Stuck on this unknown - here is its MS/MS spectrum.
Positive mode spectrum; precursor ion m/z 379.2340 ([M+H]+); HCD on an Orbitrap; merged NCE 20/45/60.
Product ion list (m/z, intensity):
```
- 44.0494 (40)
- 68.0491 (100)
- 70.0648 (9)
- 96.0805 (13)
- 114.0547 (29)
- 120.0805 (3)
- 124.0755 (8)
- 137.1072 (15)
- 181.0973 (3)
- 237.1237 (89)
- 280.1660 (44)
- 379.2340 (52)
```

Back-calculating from [M+H]+, 379.2340 - 1.0073 yields a neutral mass of 378.2267 Da.
Candidates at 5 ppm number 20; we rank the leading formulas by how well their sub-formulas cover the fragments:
C19H30N4O4 0.0 ppm, 100%
C12H30N10O2S -1.8 ppm, 100%
C14H31ClN8O2 +2.3 ppm, 98%
C17H32F2N4OS +0.6 ppm, 91%
C13H31N8O3P +2.8 ppm, 75%
Fragment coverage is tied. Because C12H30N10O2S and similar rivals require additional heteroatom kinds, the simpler C19H30N4O4 is chosen (0.0 ppm; RDBE 7).
Reading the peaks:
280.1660 C14H22N3O3+, loss of C5H9NO
237.1237 C12H17N2O3+, loss of C7H14N2O
137.1072 C8H13N2+, loss of C11H18N2O4
124.0755 C7H10NO+, loss of C12H21N3O3
114.0547 C5H8NO2+, loss of C14H23N3O2
96.0805 C6H10N+, loss of C13H21N3O4
70.0648 C4H8N+, loss of C15H23N3O4; pyrrolinium (proline/pyrrolidine immonium)
68.0491 C4H6N+, loss of C15H25N3O4
44.0494 C2H6N+, loss of C17H25N3O4
Observed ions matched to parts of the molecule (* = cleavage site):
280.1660 *CN1CCC(N2C(=O)OC3CN(C(=O)CC)CC32)CC1
96.0805 *CN1CCC(*)CC1
70.0648 *N(C)C1CC1
68.0491 *N(C)C1CC1
The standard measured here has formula C19H30N4O4 and structure CCC(=O)N1CC2OC(=O)N(C3CCN(CC(=O)N(C)C4CC4)CC3)C2C1.
